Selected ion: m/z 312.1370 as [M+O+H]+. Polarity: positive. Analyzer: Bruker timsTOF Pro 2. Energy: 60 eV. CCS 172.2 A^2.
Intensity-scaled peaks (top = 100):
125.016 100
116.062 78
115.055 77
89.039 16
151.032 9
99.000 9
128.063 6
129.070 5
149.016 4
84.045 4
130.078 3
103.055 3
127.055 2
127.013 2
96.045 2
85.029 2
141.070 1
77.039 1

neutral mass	295.1354
precursor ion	C14H22N3O3S+
fragments	151.032 C7H7N2S+; 149.016 C7H5N2S+; 125.016 C5H5N2S+; 84.045 C4H6NO+
formula	C14H21N3O2S
rdbe	6
groups	amide; lactam; thiazole
smiles	CC(C)N(CCc1nccs1)C(=O)CN1CCCC1=O
